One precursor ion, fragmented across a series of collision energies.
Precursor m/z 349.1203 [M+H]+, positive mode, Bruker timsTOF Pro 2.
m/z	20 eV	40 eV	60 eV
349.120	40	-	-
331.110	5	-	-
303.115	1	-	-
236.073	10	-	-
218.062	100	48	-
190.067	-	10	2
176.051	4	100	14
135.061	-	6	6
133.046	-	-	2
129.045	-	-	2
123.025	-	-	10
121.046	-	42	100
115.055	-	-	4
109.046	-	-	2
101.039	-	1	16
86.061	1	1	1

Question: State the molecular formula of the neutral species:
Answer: C17H17FN2O5
Question: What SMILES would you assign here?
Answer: Fc1ccccc1-c1cnc(CCC(=O)N2CCOCC2C(=O)O)o1
